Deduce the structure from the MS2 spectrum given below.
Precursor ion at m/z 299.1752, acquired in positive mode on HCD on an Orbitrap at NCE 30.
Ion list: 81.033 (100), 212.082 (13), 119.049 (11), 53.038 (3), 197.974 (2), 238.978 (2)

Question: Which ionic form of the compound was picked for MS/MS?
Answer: [M+H]+
Question: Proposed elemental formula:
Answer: C18H22N2O2
Question: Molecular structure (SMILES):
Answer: Cc1ccc(C(=O)N2CCC(NCc3ccco3)CC2)cc1
